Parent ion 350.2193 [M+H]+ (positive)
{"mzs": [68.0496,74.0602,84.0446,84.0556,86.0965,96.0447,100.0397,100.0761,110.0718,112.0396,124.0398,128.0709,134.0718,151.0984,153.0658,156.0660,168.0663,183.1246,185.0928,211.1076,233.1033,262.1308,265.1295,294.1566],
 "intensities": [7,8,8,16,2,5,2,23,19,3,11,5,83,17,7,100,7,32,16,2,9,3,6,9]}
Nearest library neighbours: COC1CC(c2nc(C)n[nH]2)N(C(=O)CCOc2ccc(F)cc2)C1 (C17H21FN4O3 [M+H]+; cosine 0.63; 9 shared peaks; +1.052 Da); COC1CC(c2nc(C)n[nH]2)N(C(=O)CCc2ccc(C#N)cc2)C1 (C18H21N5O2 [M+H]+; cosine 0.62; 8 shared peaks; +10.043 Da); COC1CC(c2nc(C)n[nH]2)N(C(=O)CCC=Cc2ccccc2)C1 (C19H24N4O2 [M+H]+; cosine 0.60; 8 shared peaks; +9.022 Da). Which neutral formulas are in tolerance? C17H27N5O3 (+1.8 ppm), C15H24FN9 (-5.3 ppm), C12H27F4N5O2 (+5.5 ppm); 19 CHNOPSFCl formulas within 10 ppm. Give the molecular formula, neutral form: C17H27N5O3. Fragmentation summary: 185.0928 C8H13N2O3+; 183.1246 C8H15N4O+; 156.0660 C7H10NO3+; 151.0984 C7H11N4+; 134.0718 C7H8N3+; 110.0718 C5H8N3+; 100.0761 C5H10NO+; 84.0556 C3H6N3+. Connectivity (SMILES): COC1CC(c2nc(C)n[nH]2)N(C(=O)C2CC(=O)N(C(C)(C)C)C2)C1. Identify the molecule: 1-tert-butyl-4-[(2S,4R)-4-methoxy-2-(3-methyl-1H-1,2,4-triazol-5-yl)pyrrolidine-1-carbonyl]pyrrolidin-2-one. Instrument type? Bruker timsTOF Pro 2. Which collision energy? 40 eV. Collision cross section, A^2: 180.8.
